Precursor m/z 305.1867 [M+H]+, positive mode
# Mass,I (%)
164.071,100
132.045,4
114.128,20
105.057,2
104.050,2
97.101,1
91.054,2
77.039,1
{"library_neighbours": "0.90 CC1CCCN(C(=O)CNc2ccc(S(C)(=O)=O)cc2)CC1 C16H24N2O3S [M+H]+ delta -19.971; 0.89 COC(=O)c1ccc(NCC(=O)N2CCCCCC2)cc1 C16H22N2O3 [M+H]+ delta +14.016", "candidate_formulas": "C10H24N8OS (+0.1 ppm), C14H25FN2O4 (-1.4 ppm), C17H24N2O3 (+2.4 ppm); 15 CHNOPSFCl formulas within 10 ppm", "formula": "C17H24N2O3", "fragments": "164.071 C9H10NO2+; 132.045 C8H6NO+; 114.128 C7H16N+", "smiles": "COC(=O)c1ccc(NCC(=O)N2CC(C)CC(C)C2)cc1", "instrument": "Bruker timsTOF Pro 2", "collision_energy": "40 eV", "ccs": "180.8"}
